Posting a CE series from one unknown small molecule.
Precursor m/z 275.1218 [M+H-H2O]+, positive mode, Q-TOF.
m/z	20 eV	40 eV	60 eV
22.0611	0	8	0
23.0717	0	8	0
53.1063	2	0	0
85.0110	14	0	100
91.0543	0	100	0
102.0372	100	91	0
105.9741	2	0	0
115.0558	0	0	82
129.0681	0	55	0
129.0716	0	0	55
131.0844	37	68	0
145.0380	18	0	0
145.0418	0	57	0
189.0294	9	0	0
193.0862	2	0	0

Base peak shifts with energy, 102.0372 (C4H8NS+) first, then 85.0110 (C4H5S+) at the top of the ramp.
- Formula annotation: C15H20N2O2S
- Structure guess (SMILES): CC1c2ccccc2CC1NC(=O)NC1CCS(=O)C1
